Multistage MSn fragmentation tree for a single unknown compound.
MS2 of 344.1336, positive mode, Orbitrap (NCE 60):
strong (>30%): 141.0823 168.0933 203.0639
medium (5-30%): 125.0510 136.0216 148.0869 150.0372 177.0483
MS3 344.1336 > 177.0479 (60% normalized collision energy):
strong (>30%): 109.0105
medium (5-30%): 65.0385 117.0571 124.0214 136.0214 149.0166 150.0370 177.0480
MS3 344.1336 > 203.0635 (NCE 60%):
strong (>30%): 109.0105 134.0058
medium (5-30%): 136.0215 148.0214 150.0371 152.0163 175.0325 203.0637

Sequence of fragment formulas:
C17H19FN5S+ -(C8H10FN3)-> C9H9N2S+
C17H19FN5S+ -(C6H8FN3)-> C11H11N2S+
Determine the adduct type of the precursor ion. [M+H]+. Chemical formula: C17H18FN5S. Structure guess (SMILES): Cc1nc(C)c(F)c(N2CCN(c3nc4ccccc4s3)CC2)n1.
